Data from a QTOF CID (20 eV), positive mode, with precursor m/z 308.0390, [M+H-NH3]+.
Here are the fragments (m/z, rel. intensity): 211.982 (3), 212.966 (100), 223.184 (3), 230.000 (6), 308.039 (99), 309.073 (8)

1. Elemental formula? C13H17BrN4O
2. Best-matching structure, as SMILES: NC1CC12CC(NC(=O)c1nn3c(c1Br)CCC3)C2
